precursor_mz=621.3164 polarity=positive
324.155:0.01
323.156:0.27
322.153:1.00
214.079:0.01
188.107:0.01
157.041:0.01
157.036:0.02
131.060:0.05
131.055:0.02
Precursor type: [2M+Na]+
Formula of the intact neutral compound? C17H21N3O2
Write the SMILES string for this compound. CCOc1cccc(C(C)NC(=O)NCc2ccccn2)c1
MS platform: Bruker timsTOF Pro 2
Collision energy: 20/40/60 eV combined
Collision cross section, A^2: 241.9
